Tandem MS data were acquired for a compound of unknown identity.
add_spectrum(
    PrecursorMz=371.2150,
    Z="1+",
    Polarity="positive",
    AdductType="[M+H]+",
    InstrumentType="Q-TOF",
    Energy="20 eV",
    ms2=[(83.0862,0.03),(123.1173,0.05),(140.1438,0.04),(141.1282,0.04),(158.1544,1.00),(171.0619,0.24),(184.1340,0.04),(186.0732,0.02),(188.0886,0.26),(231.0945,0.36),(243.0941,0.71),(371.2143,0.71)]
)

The [M+H]+ assignment implies a neutral mass of 371.2150 - 1.0073 = 370.2077 Da.
Only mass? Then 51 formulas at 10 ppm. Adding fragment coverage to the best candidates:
C19H28F2N2O3 +2.5 ppm, 99%
C13H30N4O8 +3.7 ppm, 86%
C13H29F2N6O2P +5.3 ppm, 77%
C22H27FN2O2 +5.6 ppm, 68%
Since C19H28F2N2O3 explains more fragment intensity than any rival, it was chosen (+2.5 ppm, RDBE 6).
Observed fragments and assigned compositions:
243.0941 C11H13F2N2O2+, loss of C8H16O
231.0945 C10H13F2N2O2+, loss of C9H16O
188.0886 C9H12F2NO+, loss of C10H17NO2
171.0619 C9H9F2O+, loss of C10H20N2O2
158.1544 C9H20NO+, loss of C10H9F2NO2
141.1282 C9H17O+, loss of C10H12F2N2O2
123.1173 C9H15+, loss of C10H14F2N2O3
Fragmentation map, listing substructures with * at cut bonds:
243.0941 *CNC(=O)NCc1cccc(OCC(F)F)c1
231.0945 *NC(=O)NCc1cccc(OCC(F)F)c1
188.0886 *NCc1cccc(OCC(F)F)c1
171.0619 *Cc1cccc(OCC(F)F)c1
What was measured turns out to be CC(C)(C)C1OCCC1CNC(=O)NCc1cccc(OCC(F)F)c1, i.e. C19H28F2N2O3.
